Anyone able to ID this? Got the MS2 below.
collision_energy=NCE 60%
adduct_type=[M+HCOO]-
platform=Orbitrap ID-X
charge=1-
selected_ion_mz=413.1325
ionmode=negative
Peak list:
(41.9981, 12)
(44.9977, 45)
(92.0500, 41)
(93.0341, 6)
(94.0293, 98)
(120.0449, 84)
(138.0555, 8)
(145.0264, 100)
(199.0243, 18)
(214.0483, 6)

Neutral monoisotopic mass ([M+HCOO]-): 413.1325 - 44.9982 = 368.1343 Da
Elemental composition C18H19F3N2O3 (-1.3 ppm, RDBE 9), picked from 50 formulas within 5 ppm.
Breaking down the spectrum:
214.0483 C10H7F3NO-, loss of C9H13NO4
138.0555 C7H8NO2-, loss of C12H12F3NO3
120.0449 C7H6NO-, loss of C12H14F3NO4
94.0293 C5H4NO-, loss of C14H16F3NO4
93.0341 C6H5O-, loss of C13H15F3N2O4
92.0500 C6H6N-, loss of C13H14F3NO5
41.9981 CNO-, loss of C18H20F3NO4; cyanate
Portions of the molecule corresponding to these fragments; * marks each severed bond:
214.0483 *C(=O)NC(C)c1cccc(C(F)(F)F)c1
138.0555 *OCCn1cc(*)ccc1=O
120.0449 *CCn1cc(*)ccc1=O
94.0293 *c1ccc(=O)n(*)c1
The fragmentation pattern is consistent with COCCn1cc(C(=O)NC(C)c2cccc(C(F)(F)F)c2)ccc1=O, formula C18H19F3N2O3.
